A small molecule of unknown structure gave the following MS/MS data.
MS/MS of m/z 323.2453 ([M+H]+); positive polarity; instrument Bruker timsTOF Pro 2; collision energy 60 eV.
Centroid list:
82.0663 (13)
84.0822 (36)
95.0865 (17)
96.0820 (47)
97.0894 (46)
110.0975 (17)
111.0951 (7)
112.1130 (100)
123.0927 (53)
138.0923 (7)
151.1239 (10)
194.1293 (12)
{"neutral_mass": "322.2369", "precursor_ion": "C17H31N4O2+", "formula": "C17H30N4O2", "smiles": "Cc1nn(C)c(C)c1CCCNC(=O)N1CCCC1C(C)(C)O"}
